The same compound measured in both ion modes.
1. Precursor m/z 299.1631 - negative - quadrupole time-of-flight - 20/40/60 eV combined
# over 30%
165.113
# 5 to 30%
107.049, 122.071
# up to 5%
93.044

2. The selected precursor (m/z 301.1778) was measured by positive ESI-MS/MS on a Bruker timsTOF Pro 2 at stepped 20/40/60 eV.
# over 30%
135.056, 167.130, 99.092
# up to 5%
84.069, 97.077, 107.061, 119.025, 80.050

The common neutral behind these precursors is 300.1704 from 299.1631 as [M-H]-; 300.1705 from 301.1778 as [M+H]+.
Q: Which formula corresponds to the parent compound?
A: C15H20N6O
Q: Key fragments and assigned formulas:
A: from the [M-H]- precursor, 165.113 C8H13N4-; 122.071 C6H8N3-; 93.044 C5H5N2-
Q: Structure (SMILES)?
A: Cc1cncc(NC(=O)N2CCN(C)C(c3ncc[nH]3)C2)c1
